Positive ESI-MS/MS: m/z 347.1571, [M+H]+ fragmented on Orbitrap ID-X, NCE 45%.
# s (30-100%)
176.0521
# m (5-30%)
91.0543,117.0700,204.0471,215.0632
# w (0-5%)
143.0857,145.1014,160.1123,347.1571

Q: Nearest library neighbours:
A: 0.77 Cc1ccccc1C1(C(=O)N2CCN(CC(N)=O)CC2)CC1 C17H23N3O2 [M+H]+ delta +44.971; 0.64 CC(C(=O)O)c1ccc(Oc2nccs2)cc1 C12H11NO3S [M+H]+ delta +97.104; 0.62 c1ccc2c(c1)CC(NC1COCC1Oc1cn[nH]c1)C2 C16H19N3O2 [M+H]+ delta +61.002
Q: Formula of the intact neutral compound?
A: C19H20F2N2O2
Q: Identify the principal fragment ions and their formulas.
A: 215.0632 C9H9F2N2O2+, 117.0700 C9H9+, 91.0543 C7H7+
Q: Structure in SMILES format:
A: O=C(c1cc(OCC(F)F)ccn1)N1CCC(Cc2ccccc2)C1
